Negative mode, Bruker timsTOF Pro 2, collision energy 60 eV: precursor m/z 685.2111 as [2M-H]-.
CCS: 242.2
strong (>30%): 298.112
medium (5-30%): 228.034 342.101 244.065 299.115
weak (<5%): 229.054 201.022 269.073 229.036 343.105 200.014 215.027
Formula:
C15H21NO6S
Precursor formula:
C30H41N2O12S2-
Calculate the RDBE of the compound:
6
Annotated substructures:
carboxylic acid, sulfonamide, benzene ring, pyrrolidine
Molecular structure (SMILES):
CCOc1cc(S(=O)(=O)N2CCC(C(=O)O)C2)ccc1OCC
